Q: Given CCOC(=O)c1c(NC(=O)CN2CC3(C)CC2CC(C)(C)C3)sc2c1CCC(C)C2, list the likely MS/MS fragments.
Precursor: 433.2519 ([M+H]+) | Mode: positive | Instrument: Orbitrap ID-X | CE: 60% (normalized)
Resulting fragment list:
166.1591 (100)
44.0495 (8)
206.0635 (7)
95.0855 (6)
81.0698 (6)
137.1325 (4)
135.1169 (3)
234.0584 (3)
